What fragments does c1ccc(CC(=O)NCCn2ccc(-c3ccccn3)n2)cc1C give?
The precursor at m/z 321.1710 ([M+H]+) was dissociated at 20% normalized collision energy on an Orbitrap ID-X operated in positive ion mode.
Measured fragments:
146.0711 125
176.1068 999
189.1133 302
321.1705 821
